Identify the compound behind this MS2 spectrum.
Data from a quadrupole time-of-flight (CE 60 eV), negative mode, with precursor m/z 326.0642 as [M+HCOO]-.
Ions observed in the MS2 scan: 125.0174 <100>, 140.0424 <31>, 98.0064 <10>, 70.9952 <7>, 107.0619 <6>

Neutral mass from [M+HCOO]-: 326.0642 - 44.9982 = 281.0660 Da.
Elemental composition C12H15N3OS2 (+1.2 ppm, RDBE 7), picked from 40 formulas within 10 ppm.
Going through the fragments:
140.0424 C6H8N2S-, loss of C7H8NO3S
125.0174 C5H5N2S-, loss of C8H11NO3S
98.0064 C4H4NS-, loss of C9H12N2O3S
Give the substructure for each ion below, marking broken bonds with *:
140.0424 *Nc1ncc(C(C)C)s1
The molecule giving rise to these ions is CC(C)c1cnc(NCc2cc(C(N)=O)cs2)s1 (C12H15N3OS2).
